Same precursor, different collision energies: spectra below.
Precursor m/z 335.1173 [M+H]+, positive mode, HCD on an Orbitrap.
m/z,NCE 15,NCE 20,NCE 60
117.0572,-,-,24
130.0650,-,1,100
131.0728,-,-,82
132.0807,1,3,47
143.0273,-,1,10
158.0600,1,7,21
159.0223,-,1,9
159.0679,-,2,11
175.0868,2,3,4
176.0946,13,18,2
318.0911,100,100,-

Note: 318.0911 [C15H16N3O3S+] is the top peak at low CE, replaced by 130.0650 [C9H8N+] once the energy is high.
fragments: 318.0911 C15H16N3O3S+; 176.0946 C10H12N2O+; 159.0679 C10H9NO+; 158.0600 C10H8NO+; 143.0273 C5H7N2OS+; 132.0807 C9H10N+; 131.0728 C9H9N+; 130.0650 C9H8N+
formula: C15H18N4O3S
smiles: CCn1cc(S(=O)(=O)N2CCCc3c(C(N)=O)cccc32)cn1
